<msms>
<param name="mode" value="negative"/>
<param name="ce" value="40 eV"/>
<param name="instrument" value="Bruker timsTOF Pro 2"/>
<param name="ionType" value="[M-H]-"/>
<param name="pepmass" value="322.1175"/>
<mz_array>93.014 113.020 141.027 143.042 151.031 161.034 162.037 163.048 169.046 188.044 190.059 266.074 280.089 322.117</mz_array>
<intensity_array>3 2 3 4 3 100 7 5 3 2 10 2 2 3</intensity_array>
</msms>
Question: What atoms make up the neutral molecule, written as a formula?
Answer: C16H16F3N3O
Question: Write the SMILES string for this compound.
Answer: Cc1ccccc1CC(=O)N1CCc2[nH]nc(C(F)(F)F)c2C1
